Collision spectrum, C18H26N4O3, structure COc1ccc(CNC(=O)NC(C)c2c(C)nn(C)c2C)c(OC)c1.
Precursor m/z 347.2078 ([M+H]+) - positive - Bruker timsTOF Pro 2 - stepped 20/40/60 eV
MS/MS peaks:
137.108 100
111.092 47
347.208 17
151.076 14
121.067 8
180.114 6
122.084 3
91.055 3
81.057 2
